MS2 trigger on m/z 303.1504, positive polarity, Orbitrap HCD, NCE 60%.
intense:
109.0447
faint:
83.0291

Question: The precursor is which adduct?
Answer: [M+H]+
Question: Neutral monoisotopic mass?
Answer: 302.1431
Question: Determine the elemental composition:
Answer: C17H19FN2O2
Question: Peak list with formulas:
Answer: 109.0447 C7H6F+
Question: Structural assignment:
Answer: CC(NCc1ccc(OCc2cccc(F)c2)cc1)C(N)=O
Question: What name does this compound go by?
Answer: Safinamide
